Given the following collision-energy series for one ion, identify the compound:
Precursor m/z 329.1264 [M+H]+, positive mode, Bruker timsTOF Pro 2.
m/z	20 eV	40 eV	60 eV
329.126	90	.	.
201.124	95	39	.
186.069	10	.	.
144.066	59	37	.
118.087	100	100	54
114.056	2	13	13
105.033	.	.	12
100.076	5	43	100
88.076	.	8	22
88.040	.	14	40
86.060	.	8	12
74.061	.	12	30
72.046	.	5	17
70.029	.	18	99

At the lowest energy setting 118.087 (C5H12NO2+) is the base peak; at the highest, 100.076 (C5H10NO+) is.
FORMULA: C15H21ClN2O4
SMILES: c1(Cl)cccc(OC(C)CNC(=O)N2CCOC(CO)C2)c1
